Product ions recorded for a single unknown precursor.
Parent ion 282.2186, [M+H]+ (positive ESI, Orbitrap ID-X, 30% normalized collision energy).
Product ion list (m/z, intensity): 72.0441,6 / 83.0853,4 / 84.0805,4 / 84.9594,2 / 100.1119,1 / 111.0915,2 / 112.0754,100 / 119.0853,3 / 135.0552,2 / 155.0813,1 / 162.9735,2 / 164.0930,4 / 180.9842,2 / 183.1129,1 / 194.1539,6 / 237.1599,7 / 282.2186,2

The [M+H]+ assignment implies a neutral mass of 282.2186 - 1.0073 = 281.2113 Da.
Formula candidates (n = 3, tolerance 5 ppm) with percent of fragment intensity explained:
C12H28FN3O3 -0.5 ppm, 5%
C8H27N9S +1.1 ppm, 12%
C15H27N3O2 +3.5 ppm, 92%
m/z 112.0754: C6H10NO+ (C15H27N3O2); unassigned (C8H27N9S).
Assigned: C15H27N3O2; ppm error +3.5; rings + double bonds 4.
Assigned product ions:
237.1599 C13H21N2O2+, loss of dimethylamine or ethylamine (C2H7N)
194.1539 C12H20NO+, loss of C3H8N2O
112.0754 C6H10NO+, loss of C9H18N2O
84.0805 C5H10N+, loss of C10H18N2O2; tetrahydropyridinium (piperidine type)
83.0853 C6H11+, loss of C9H17N3O2
72.0441 C3H6NO+, loss of C12H22N2O
Pieces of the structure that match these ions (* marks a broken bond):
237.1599 *C(=O)N1CCC(C(=O)NC2CCCCC2)CC1
194.1539 *CCC(CC*)C(=O)NC1CCCCC1
84.0805 *C1CCN(*)CC1
83.0853 *C1CCCCC1
Final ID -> CN(C)C(=O)N1CCC(C(=O)NC2CCCCC2)CC1 | C15H27N3O2
